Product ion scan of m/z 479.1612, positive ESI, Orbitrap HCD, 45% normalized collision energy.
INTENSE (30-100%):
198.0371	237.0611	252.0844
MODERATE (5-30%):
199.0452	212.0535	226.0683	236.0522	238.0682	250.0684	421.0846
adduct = [M]+
formula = C30H27N2S2+
groups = aniline nitrogen; thioether; benzene ring; thiazole
smiles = CCN1C(=CC(C)=Cc2sc3ccc4ccccc4c3[n+]2CC)Sc2ccc3ccccc3c21
